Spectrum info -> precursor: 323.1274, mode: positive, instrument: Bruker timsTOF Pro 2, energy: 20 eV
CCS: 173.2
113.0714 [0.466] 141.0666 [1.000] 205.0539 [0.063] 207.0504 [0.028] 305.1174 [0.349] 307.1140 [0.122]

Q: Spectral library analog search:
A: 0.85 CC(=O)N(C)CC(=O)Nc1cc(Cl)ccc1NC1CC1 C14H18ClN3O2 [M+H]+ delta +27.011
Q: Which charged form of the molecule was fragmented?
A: [M+H]+
Q: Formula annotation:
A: C15H19ClN4O2
Q: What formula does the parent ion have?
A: C15H20ClN4O2+
Q: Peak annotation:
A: 305.1174 C15H18ClN4O+, 141.0666 C6H9N2O2+, 113.0714 C5H9N2O+
Q: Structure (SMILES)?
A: C1(Nc2ccc(Cl)cc2NC(=O)CN2CCCNC2=O)CC1
